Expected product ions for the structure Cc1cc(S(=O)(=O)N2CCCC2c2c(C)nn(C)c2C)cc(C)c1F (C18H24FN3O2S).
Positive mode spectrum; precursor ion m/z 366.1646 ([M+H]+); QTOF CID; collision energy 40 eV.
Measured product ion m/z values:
103.055,65; 123.061,999; 136.087,155; 137.108,182; 151.067,229; 151.112,49; 187.023,516; 256.081,96
Collision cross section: 187.5
